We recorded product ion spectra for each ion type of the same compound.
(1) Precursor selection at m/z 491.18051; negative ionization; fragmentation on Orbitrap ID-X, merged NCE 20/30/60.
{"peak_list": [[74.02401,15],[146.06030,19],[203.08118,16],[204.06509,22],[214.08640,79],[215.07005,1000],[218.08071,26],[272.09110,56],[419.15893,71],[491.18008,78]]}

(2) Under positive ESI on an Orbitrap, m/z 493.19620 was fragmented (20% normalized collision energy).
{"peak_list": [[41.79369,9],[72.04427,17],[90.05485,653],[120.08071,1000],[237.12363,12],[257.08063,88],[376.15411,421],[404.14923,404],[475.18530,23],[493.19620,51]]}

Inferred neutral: 492.1878 from 491.18051 as [M-H]-; 492.1889 from 493.19620 as [M+H]+
FORMULA: C27H28N2O7
FRAGMENTS: from the [M-H]- precursor, 419.15893 C24H23N2O5-, 272.09110 C15H14NO4-, 215.07005 C13H11O3-, 214.08640 C13H12NO2-
SMILES: Cc1cc(OCC(=O)NC(Cc2ccccc2)C(=O)NCCC(=O)O)c2c3c(c(=O)oc2c1)CCC3
NAME: EiM07-17368
